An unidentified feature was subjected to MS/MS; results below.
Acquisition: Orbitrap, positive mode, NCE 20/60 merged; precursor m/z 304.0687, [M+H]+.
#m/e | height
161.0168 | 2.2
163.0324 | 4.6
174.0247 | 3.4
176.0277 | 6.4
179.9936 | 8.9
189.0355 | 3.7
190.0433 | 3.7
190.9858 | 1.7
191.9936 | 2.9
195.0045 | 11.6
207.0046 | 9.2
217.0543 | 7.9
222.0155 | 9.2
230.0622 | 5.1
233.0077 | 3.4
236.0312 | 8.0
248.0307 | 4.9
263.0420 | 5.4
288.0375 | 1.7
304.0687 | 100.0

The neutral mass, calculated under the [M+H]+ assumption, is 304.0687 - 1.0073 = 303.0614 Da.
Within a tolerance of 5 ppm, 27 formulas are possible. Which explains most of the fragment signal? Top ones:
C7H12F3N5O3S +0.4 ppm, 100%
C13H13N5S2 +0.6 ppm, 100%
C12H15ClFN3OS +1.9 ppm, 87%
Candidate C13H13N5S2 preferred (+0.6 ppm, RDBE 10); candidates such as C7H12F3N5O3S achieve the same coverage only with more heteroatom kinds.
Formulas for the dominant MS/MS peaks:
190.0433 C9H8N3S+, loss of C4H6N2S
189.0355 C9H7N3S+, loss of C4H7N2S
176.0277 C8H6N3S+, loss of C5H8N2S
174.0247 C9H6N2S+, loss of C4H8N3S
163.0324 C8H7N2S+, loss of C5H7N3S
This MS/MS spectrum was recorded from CNc1nc(-c2cccc(-c3csc(NC)n3)n2)cs1, which has the formula C13H13N5S2.
